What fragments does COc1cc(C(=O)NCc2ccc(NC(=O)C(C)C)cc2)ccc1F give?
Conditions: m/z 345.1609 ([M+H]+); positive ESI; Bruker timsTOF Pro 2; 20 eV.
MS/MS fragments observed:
176.107 999 C11H14NO+
164.107 248 C10H14NO+
153.035 45 C8H6FO2+
106.065 764 C7H8N+
